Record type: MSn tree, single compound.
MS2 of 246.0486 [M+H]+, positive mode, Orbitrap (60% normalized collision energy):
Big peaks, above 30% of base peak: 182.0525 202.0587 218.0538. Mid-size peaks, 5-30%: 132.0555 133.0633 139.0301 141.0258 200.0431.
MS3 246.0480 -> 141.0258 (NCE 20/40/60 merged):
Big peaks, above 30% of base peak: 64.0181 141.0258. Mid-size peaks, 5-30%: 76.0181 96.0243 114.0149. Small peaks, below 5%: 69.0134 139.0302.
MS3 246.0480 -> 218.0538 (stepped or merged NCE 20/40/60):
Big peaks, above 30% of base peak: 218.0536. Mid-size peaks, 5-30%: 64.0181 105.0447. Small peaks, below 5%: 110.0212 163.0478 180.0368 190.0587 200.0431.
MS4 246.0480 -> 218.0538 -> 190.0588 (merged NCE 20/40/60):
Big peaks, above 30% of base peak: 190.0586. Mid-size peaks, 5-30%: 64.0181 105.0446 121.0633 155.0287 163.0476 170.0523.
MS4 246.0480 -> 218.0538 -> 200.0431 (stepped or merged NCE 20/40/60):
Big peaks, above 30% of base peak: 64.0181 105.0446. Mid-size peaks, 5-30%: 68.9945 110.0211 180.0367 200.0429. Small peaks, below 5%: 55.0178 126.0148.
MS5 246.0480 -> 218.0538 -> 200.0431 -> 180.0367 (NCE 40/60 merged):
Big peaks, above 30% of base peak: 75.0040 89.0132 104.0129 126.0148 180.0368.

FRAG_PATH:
C9H7F3N3O2+ -(CO)-> C8H7F3N3O+ -(CO)-> C7H7F3N3+
C9H7F3N3O2+ -(CO)-> C8H7F3N3O+ -(H2O)-> C8H5F3N3+ -(FH)-> C8H4F2N3+
{"formula": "C9H6F3N3O2", "smiles": "Cn1c(C(F)(F)F)nc2cncc(C(=O)O)c21"}
